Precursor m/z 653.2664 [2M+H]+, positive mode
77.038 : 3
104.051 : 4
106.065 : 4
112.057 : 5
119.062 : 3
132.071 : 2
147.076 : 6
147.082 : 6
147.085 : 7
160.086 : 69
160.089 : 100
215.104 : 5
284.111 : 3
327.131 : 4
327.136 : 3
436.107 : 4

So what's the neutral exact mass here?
326.1291
Deduce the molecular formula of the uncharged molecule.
C16H15FN6O
Can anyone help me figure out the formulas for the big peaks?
215.104 C10H11N6+; 106.065 C7H8N+; 77.038 C6H5+
Please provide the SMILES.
Cc1nnnn1-c1cccc(NCC(=O)Nc2ccccc2F)c1
Instrument:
Bruker timsTOF Pro 2
Energy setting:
60 eV
CCS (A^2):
239.4
